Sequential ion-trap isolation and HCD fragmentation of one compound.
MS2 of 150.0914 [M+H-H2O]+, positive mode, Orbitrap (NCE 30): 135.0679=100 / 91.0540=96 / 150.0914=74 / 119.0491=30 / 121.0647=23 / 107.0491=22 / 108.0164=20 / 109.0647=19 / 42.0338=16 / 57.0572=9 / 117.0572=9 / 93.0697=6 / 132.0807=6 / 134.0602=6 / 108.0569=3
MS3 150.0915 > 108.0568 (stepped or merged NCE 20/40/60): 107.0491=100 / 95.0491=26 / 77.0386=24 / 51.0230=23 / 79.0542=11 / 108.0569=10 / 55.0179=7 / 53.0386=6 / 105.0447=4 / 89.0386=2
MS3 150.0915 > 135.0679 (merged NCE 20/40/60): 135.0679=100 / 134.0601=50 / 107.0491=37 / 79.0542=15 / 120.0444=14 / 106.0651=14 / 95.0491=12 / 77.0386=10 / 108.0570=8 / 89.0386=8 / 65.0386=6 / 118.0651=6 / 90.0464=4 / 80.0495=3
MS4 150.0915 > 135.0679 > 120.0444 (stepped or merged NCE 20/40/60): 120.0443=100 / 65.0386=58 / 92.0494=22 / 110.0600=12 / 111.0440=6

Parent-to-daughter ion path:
C9H12NO+ -(C2H4N)-> C7H8O+
C9H12NO+ -(CH3)-> C8H9NO+ -(CH3)-> C7H6NO+
Formula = C9H13NO2
Class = 1-hydroxy-2-unsubstituted benzenoids
Np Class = Alkaloids / Tyrosine alkaloids
Smiles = CNCC(O)c1ccc(O)cc1
Name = (-)-Synephrine
Main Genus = Citrus
